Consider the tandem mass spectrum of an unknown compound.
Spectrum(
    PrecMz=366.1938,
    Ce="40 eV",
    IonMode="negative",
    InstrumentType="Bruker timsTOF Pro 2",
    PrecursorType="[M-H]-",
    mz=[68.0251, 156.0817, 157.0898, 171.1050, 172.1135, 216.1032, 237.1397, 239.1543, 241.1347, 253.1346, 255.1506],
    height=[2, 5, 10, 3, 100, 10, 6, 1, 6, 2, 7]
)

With [M-H]- as the ion type, we get M = 366.1938 + 1.0073 = 367.2011.
Neutral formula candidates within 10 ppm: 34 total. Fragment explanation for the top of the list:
C11H27FN9O2P +0.4 ppm, 97%
C20H25N5O2 +0.7 ppm, 100%
C17H26FN5O3 -2.4 ppm, 95%
C15H26ClN9 +3.0 ppm, 95%
Given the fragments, C20H25N5O2 is the most plausible formula (+0.7 ppm; RDBE 11).
Fragments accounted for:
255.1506 C16H19N2O-, loss of C4H5N3O
241.1347 C15H17N2O-, loss of C5H7N3O
237.1397 C16H17N2-, loss of C4H7N3O2
172.1135 C12H14N-, loss of C8H10N4O2
157.0898 C11H11N-, loss of C9H13N4O2
156.0817 C11H10N-, loss of C9H14N4O2
Fragment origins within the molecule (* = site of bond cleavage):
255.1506 *CCN(C*)C(=O)c1cc2ccc(C(C)(C)C)cc2[nH]1
172.1135 *c1cc2ccc(C(C)(C)C)cc2[nH]1
So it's CC(C)(C)c1ccc2cc(C(=O)N3CCOC(Cn4ccnn4)C3)[nH]c2c1, which fits C20H25N5O2.
